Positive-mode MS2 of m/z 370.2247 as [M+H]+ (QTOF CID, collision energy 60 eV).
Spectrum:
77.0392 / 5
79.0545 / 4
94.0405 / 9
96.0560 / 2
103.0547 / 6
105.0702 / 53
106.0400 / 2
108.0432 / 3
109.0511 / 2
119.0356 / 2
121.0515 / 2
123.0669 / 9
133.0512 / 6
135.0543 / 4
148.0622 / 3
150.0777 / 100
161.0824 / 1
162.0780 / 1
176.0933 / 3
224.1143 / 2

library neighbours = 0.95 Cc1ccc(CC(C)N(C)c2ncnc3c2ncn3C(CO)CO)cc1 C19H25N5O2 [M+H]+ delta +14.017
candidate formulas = C20H27N5O2 (+2.6 ppm), C14H29F2N5O4 (-3.6 ppm), C15H28ClN9 (+4.9 ppm), C17H31N5O2S (-6.6 ppm), C14H32FN5O3S (-9.7 ppm); 34 CHNOPSFCl formulas within 10 ppm
formula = C20H27N5O2
smiles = CCC(Cc1ccc(C)cc1)N(C)c1ncnc2c1ncn2C(CO)CO
name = 2-(6-{methyl[1-(4-methylphenyl)butan-2-yl]amino}-9H-purin-9-yl)propane-1,3-diol
